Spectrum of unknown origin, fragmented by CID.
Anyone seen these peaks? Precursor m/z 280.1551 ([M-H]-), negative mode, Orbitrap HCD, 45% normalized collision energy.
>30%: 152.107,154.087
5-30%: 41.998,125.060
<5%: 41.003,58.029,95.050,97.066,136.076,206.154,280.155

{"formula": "C15H23NO4", "groups": "carboxylic acid; amide; piperidine", "smiles": "O=C(O)C1CC12CCN(C(=O)CCC1CCCO1)CC2"}
